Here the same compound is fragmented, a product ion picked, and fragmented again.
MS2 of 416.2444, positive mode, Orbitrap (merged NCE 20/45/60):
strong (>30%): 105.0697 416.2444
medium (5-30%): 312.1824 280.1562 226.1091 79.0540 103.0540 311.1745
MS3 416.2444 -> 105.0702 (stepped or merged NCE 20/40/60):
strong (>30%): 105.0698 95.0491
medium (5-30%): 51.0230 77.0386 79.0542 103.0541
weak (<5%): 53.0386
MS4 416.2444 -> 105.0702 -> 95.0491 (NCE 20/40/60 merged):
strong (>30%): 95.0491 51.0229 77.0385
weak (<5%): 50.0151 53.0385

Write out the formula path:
C25H30N5O+ -(C17H21N5O)-> C8H9+
Adduct	[M+H]+
Formula	C25H29N5O
Smiles	COCC1CCN(c2nnc(-c3cn(C)c4ccccc34)n2CCc2ccccc2)C1
